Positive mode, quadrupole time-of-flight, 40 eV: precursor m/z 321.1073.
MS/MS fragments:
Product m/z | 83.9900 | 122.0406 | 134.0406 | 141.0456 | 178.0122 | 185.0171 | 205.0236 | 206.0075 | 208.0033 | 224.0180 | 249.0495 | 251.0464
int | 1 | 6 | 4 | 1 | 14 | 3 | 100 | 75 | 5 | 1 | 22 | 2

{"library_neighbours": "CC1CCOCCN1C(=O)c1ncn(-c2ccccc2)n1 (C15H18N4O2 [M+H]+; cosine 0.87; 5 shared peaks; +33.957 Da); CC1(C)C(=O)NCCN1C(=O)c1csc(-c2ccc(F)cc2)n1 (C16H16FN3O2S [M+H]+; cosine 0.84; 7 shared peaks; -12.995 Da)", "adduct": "[M+H]+", "neutral_mass": "320.0995", "formula": "C16H17FN2O2S", "fragments": "249.0495 C12H10FN2OS+, 206.0075 C10H5FNOS+, 205.0236 C10H6FN2S+, 178.0122 C9H5FNS+", "smiles": "CC1(C)COCCN1C(=O)c1csc(-c2ccccc2F)n1"}
